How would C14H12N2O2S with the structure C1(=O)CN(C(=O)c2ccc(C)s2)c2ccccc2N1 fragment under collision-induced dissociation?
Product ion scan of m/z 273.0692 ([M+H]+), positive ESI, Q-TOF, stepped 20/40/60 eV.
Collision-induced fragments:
97.011   0.063 | 119.061   0.025 | 125.006   1.000 | 127.003   0.049 | 147.056   0.033 | 227.065   0.020 | 245.075   0.074 | 273.070   0.040
CCS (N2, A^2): 158.5
